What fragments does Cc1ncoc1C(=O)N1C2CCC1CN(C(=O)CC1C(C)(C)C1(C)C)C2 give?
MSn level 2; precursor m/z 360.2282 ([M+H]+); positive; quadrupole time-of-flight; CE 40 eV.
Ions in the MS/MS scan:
TALL [>30%]: 222.124 [C11H16N3O2+]
MEDIUM [5-30%]: 96.082 [C6H10N+]; 97.066 [C6H9O+]; 110.024 [C5H4NO2+]; 205.098 [C11H13N2O2+]; 304.167 [C16H22N3O3+]; 360.229 [C20H30N3O3+]
SHORT [<5%]: 97.102 [C7H13+]; 111.118 [C8H15+]; 139.087 [C7H11N2O+]; 177.067 [C9H9N2O2+]
